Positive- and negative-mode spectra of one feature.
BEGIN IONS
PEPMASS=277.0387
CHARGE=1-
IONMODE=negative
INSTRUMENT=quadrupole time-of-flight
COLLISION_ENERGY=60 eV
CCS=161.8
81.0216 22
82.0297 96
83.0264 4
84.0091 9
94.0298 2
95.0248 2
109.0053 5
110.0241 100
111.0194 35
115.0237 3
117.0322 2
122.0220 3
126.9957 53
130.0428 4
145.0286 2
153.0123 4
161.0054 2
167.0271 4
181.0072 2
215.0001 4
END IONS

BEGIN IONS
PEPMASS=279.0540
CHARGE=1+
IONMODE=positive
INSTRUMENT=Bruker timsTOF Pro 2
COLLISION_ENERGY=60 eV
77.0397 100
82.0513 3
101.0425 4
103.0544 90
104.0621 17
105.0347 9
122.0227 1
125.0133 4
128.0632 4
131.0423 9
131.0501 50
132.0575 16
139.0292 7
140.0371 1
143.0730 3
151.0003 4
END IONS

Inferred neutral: 278.0460 from 277.0387 as [M-H]-, 278.0467 from 279.0540 as [M+H]+
Q: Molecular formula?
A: C13H11ClN2O3
Q: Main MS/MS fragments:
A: from the [M-H]- precursor, 126.9957 C6H4ClO-, 111.0194 C4H3N2O2-, 110.0241 C5H4NO2-, 84.0091 C3H2NO2-, 82.0297 C4H4NO-
Q: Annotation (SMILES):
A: O=C(Nc1cnoc1)C1COc2ccc(Cl)cc2C1
